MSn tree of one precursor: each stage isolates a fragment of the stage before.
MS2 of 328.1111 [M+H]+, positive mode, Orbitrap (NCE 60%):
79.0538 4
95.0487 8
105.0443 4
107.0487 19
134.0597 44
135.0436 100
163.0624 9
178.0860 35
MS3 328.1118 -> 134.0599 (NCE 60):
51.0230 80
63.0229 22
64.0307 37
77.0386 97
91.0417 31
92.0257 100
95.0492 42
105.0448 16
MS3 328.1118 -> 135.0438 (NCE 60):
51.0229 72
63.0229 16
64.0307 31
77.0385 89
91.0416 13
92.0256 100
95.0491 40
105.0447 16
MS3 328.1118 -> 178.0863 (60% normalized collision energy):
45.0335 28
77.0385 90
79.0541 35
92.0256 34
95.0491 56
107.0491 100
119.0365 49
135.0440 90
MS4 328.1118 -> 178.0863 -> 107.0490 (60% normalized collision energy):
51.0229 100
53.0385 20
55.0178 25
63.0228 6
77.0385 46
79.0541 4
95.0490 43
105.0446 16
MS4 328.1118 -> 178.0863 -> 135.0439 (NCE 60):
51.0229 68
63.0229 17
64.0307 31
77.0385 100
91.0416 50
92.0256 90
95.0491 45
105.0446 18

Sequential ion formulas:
C17H18N3O2S+ -(C9H10N2OS)-> C8H8NO+
C17H18N3O2S+ -(C9H11N3S)-> C8H7O2+
C17H18N3O2S+ -(C7H6N2S)-> C10H12NO2+ -(C3H5NO)-> C7H7O+
C17H18N3O2S+ -(C7H6N2S)-> C10H12NO2+ -(C2H5N)-> C8H7O2+
formula: C17H17N3O2S
smiles: COc1ccccc1C(=O)NCCn1ccc(-c2cccs2)n1
